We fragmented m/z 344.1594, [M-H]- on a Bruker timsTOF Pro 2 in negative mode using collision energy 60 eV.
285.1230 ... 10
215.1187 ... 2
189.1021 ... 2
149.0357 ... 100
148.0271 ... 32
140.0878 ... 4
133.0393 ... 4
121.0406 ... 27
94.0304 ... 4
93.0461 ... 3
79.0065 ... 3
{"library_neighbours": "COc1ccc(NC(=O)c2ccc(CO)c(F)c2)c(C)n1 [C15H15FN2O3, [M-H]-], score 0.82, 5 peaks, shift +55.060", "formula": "C16H22F3N3O2", "precursor_ion": "C16H21F3N3O2-", "smiles": "COc1ccc(NC(=O)N2CCC(C(F)(F)F)C(C)(C)C2)c(C)n1"}
